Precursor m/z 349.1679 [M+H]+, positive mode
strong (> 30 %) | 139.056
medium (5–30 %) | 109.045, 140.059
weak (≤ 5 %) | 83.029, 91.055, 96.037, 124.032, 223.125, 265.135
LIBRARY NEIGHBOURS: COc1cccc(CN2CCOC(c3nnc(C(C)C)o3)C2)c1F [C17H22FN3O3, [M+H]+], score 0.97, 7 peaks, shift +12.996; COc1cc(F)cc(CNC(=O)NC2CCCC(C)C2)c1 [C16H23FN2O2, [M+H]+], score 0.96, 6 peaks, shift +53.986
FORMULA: C17H21FN4O3
FRAGMENTS: 139.056 C8H8FO+; 109.045 C7H6F+
SMILES: COc1ccc(F)c(CN2CCC(NC(C)=O)(c3nc(C)no3)C2)c1
INSTRUMENT: Bruker timsTOF Pro 2
COLLISION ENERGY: 40 eV
CCS: 181.5
